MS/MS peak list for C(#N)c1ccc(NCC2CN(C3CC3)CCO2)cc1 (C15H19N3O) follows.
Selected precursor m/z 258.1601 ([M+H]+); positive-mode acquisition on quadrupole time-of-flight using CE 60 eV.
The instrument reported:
* 68.050=71
* 70.067=46
* 74.016=69
* 75.024=198
* 76.019=47
* 76.032=36
* 77.040=411
* 80.050=53
* 82.066=57
* 84.082=49
* 96.082=58
* 102.034=999
* 103.042=376
* 104.050=552
* 129.046=46
* 130.041=146
* 130.065=37
* 131.061=925
* 142.053=112
* 155.062=63
Ion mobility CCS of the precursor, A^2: 170.7
